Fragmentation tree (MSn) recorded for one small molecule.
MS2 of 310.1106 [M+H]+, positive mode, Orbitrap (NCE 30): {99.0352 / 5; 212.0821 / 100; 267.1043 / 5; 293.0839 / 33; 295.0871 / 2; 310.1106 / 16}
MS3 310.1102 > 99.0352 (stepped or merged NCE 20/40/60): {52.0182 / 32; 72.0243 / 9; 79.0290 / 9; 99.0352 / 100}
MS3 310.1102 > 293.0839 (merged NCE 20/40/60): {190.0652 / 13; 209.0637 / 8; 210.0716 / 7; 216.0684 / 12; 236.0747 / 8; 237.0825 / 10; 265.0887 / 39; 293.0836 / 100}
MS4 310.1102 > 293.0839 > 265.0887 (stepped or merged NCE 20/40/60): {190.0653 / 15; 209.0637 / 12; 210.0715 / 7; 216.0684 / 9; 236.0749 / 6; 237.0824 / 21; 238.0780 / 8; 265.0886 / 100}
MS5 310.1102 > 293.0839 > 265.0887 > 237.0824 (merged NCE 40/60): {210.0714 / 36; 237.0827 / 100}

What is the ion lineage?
C16H13FN5O+ -(C12H9N3O)-> C4H4FN2+
C16H13FN5O+ -(H3N)-> C16H10FN4O+ -(CO)-> C15H10FN4+ -(N2)-> C15H10FN2+
formula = C16H12FN5O
smiles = CC1(c2ncncc2F)NC(=O)c2cc(-c3cn[nH]c3)ccc21
